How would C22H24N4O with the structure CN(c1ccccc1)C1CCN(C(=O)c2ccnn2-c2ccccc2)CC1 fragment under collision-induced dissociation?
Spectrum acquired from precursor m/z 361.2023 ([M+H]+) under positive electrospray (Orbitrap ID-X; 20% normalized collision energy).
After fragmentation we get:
mass/charge = 108.0806,120.0807,171.0553,200.0818,212.0820,254.1288,361.2019
rel. int. = 0.09,0.20,0.75,0.05,0.31,1.00,0.26
